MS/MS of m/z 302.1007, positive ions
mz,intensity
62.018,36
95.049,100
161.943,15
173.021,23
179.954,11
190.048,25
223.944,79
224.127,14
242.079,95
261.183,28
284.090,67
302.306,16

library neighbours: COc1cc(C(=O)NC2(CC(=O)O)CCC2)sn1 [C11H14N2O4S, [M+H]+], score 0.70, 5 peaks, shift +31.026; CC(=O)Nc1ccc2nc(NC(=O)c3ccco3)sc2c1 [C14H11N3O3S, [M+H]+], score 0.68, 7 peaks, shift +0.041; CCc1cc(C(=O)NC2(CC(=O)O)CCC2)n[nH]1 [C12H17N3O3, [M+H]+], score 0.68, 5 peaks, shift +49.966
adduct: [M+H]+
formula: C14H14F3NO3
smiles: O=C(O)CC1(NC(=O)c2cccc(C(F)(F)F)c2)CCC1
instrument: Orbitrap ID-X
collision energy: NCE 20
